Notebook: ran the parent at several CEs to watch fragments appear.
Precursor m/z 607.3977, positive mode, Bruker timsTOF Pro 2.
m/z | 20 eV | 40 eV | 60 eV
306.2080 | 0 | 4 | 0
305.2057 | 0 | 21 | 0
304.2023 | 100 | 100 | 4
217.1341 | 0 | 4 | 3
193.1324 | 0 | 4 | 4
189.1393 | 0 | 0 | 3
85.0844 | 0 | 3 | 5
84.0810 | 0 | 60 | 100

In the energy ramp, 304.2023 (C17H26N3O2+) starts as the base peak and 84.0810 (C5H10N+) ends as it.
1. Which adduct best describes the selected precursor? [2M+H]+
2. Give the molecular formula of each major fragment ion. 304.2023 C17H26N3O2+; 84.0810 C5H10N+
3. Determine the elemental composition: C17H25N3O2
4. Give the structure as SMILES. CCN(Cc1cccc(NC(=O)C2CCCCN2)c1)C(C)=O
